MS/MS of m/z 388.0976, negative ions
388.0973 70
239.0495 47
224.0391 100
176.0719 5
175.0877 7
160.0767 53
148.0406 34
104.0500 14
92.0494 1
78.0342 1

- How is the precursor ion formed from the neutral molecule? [M-H]-
- Which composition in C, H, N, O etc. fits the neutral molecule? C18H19N3O5S
- Candidate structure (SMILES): O=C(O)C(Cc1ccncc1)NS(=O)(=O)c1ccc(N2CCCC2=O)cc1
- Which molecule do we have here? 2-[4-(2-oxopyrrolidin-1-yl)benzenesulfonamido]-3-(pyridin-4-yl)propanoic acid
- MS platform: Bruker timsTOF Pro 2
- Energy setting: 20/40/60 eV combined
- Collision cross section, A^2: 207.4
